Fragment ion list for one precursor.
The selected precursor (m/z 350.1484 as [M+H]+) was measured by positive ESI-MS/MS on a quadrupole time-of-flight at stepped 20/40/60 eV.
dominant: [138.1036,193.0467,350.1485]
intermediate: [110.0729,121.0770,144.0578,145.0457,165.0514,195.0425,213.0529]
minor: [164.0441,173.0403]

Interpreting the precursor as [M+H]+ gives M = 350.1484 - 1.0073, i.e. 349.1411 Da.
Candidate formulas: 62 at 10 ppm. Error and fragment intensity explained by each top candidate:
C13H16FN9O2 +0.1 ppm, 100%
C15H19F4N3O2 -0.6 ppm, 97%
C18H18F3N3O +2.7 ppm, 100%
C16H15N9O +3.3 ppm, 100%
C18H18F3N3O and C16H15N9O tie on the fragments. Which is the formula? C18H18F3N3O (+2.7 ppm, RDBE 10).
Peak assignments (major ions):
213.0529 C11H8F3O+, loss of C7H11N3
195.0425 C11H6F3+, loss of C7H13N3O
193.0467 C11H7F2O+, loss of C7H12FN3
173.0403 C11H6FO+, loss of C7H13F2N3
165.0514 C10H7F2+, loss of C8H12FN3O
Fragment-to-structure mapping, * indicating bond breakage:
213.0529 *C(=O)C1CC1c1ccccc1C(F)(F)F
Record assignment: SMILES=Cn1nc2c(c1NC(=O)C1CC1c1ccccc1C(F)(F)F)CCC2; formula=C18H18F3N3O
